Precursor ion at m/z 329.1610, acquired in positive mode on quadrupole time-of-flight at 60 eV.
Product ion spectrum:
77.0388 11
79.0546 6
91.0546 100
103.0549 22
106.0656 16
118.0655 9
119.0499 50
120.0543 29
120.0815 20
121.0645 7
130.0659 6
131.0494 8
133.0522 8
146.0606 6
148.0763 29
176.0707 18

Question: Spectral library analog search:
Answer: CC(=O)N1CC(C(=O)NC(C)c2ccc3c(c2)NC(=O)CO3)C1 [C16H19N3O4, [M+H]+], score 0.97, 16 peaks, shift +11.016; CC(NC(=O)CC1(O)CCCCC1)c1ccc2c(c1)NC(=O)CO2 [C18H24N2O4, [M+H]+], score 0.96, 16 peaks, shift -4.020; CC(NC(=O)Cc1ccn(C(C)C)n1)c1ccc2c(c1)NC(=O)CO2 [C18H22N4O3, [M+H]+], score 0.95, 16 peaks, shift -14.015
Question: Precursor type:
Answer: [M+H]+
Question: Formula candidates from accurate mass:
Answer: C17H20N4O3 (+0.6 ppm), C14H27ClF2N2S (-4.4 ppm), C16H24O7 (+4.6 ppm), C14H26F2O4S (+5.3 ppm), C12H26FN2O5P (-8.0 ppm); 44 CHNOPSFCl formulas within 10 ppm
Question: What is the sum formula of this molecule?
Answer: C17H20N4O3
Question: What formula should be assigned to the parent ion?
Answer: C17H21N4O3+
Question: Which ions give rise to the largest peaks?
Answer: 176.0707 C10H10NO2+; 148.0763 C9H10NO+; 120.0815 C8H10N+; 119.0499 C8H7O+; 106.0656 C7H8N+; 103.0549 C8H7+; 91.0546 C7H7+; 77.0388 C6H5+
Question: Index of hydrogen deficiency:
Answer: 10
Question: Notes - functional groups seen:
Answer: amide, lactam, benzene ring, pyrazole
Question: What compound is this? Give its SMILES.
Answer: Cc1cc(C)n(CC(=O)NC(C)c2ccc3c(c2)NC(=O)CO3)n1
